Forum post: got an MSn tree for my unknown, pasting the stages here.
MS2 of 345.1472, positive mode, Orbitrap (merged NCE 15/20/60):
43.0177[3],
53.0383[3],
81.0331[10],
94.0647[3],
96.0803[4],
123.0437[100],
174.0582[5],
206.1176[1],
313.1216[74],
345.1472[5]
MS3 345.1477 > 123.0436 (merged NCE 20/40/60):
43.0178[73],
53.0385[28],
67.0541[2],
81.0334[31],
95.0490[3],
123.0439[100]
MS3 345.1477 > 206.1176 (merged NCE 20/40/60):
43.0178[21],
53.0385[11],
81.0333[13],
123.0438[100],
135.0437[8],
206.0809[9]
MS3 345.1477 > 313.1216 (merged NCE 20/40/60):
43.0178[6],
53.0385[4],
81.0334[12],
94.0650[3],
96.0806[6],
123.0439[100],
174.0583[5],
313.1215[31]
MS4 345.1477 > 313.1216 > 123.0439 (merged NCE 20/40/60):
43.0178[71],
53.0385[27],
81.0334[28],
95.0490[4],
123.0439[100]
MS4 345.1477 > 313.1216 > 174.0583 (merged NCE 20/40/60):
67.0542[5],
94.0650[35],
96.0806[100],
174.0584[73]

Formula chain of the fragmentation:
C15H25N2O5S+ -(C8H18N2O3S)-> C7H7O2+
C15H25N2O5S+ -(C3H9NO3S)-> C12H16NO2+
C15H25N2O5S+ -(CH4O)-> C14H21N2O4S+ -(C7H14N2O2S)-> C7H7O2+
C15H25N2O5S+ -(CH4O)-> C14H21N2O4S+ -(C7H9NO2)-> C7H12NO2S+
Adduct: [M+H]+
Formula: C15H24N2O5S
Smiles: COC1(CNC(=O)c2cc(C)oc2C)CCN(S(C)(=O)=O)CC1
